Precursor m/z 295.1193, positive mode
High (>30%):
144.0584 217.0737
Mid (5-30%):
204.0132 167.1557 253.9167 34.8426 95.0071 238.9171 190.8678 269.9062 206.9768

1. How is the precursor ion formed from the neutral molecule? [M+H]+
2. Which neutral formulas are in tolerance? C16H14N4O2 (+1.2 ppm), C13H15FN4O3 (-2.7 ppm), C8H18N6O4S (+3.4 ppm); 31 CHNOPSFCl formulas within 10 ppm
3. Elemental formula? C16H14N4O2
4. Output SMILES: O=C(Nc1cccc(CO)c1)c1cccc(-c2ncn[nH]2)c1
5. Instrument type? Bruker timsTOF Pro 2
6. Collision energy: 40 eV
7. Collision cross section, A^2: 228.2
